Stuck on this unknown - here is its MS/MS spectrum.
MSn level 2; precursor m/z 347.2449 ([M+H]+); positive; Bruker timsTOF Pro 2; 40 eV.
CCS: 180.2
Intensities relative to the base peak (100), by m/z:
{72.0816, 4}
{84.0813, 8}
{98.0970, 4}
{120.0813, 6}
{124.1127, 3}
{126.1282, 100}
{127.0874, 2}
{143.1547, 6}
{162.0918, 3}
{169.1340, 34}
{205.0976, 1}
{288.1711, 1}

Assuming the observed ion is [M+H]+, M is 347.2449 - 1.0073 = 346.2376 Da.
18 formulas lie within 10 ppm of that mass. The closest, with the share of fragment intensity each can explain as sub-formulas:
C16H31FN4O3 -1.1 ppm, 91%
C19H30N4O2 +2.2 ppm, 98%
C12H27FN10O +6.6 ppm, 95%
Assigned: C19H30N4O2; ppm error +2.2; rings + double bonds 7.
Product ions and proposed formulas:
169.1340 C9H17N2O+, loss of C10H14N2O
143.1547 C8H19N2+, loss of C11H12N2O2
126.1282 C8H16N+, loss of C11H15N3O2
120.0813 C8H10N+, loss of C11H21N3O2
84.0813 C5H10N+, loss of C14H21N3O2; tetrahydropyridinium (piperidine type)
Fragment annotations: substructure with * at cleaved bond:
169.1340 *C(=O)NC1CCN(CCC)CC1
143.1547 *NC1CCN(CCC)CC1
126.1282 *C1CCN(CCC)CC1
Best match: N-[4-(2-{[(1-propylpiperidin-4-yl)carbamoyl]amino}ethyl)phenyl]acetamide (C19H30N4O2), SMILES N(CCc1ccc(NC(C)=O)cc1)C(=O)NC1CCN(CCC)CC1
